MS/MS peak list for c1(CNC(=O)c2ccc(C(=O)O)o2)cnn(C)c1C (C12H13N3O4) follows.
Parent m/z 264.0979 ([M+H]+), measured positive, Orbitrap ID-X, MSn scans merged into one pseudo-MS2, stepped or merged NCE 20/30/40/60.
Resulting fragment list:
m/e:
42.0339 53.0386 56.0494 68.0493 95.0125 97.0758 109.0758 139.0023 264.0978
Abund:
4 2 44 3 2 15 100 8 16
label:
[C2H4N+] [C4H5+] - [C4H6N+] [C5H3O2+] [C5H9N2+] [C6H9N2+] [C6H3O4+] [C12H14N3O4+]
